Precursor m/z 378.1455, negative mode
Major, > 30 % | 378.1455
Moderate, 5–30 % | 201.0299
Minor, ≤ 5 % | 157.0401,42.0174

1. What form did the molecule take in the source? [M-H]-
2. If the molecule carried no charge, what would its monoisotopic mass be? 379.1532
3. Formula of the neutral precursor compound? C21H21N3O4
4. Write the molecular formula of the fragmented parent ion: C21H20N3O4-
5. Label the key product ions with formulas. 201.0299 C10H5N2O3-; 157.0401 C9H5N2O-
6. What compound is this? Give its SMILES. COc1ccc(C2CCCN2C(=O)Cn2c(=O)[nH]c3ccccc3c2=O)cc1
7. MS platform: Orbitrap ID-X
8. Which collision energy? NCE 20
